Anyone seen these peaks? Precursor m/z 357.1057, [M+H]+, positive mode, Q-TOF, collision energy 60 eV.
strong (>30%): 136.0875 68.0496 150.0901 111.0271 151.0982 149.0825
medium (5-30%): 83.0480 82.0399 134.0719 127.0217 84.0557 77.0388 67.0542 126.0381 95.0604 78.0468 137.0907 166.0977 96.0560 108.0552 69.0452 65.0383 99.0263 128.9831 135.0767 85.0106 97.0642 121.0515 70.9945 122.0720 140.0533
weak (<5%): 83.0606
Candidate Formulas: C14H26ClO4PS (+1.8 ppm), C14H20N4O3S2 (+2.1 ppm), C19H17ClF4 (+8.2 ppm); 113 CHNOPSFCl formulas within 10 ppm
Formula: C14H20N4O3S2
Rdbe: 7
Smiles: C1CCn2nc(COC)nc2C1NS(=O)(=O)c1cc(C)sc1C
